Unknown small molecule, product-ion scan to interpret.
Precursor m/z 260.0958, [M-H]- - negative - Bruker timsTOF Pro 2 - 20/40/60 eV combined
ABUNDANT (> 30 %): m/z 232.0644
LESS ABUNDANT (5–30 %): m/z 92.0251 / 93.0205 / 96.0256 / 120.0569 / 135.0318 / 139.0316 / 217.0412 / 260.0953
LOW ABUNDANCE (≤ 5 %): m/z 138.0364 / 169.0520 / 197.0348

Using [M-H]-, the arithmetic 260.0958 + 1.0073 gives 261.1031 Da for M.
10 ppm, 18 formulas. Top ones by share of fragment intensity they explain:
C12H12FN5O +1.9 ppm, 100%
C9H13F2N5O2 -2.5 ppm, 92%
C10H17FN3O2P -4.5 ppm, 91%
Result: C12H12FN5O explains the most MS/MS signal at +1.9 ppm, RDBE 9.
Fragment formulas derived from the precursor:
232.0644 C10H7FN5O-, loss of ethylene (C2H4)
217.0412 C9H4FN5O-, loss of C3H7
139.0316 C6H4FN2O-, loss of C6H7N3
135.0318 C5H3N4O-, loss of C7H8FN
120.0569 C6H6N3-, loss of C6H5FN2O
96.0256 C5H3FN-, loss of C7H8N4O
92.0251 C4H2N3-, loss of C8H9FN2O
Substructure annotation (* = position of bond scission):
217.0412 *C(*)(NC(=O)c1cncc(F)c1)c1nnc[nH]1
139.0316 *NC(=O)c1cncc(F)c1
120.0569 *C1(c2nnc[nH]2)CCC1
96.0256 *c1cncc(F)c1
Verdict: O=C(NC1(c2nnc[nH]2)CCC1)c1cncc(F)c1 (formula C12H12FN5O).
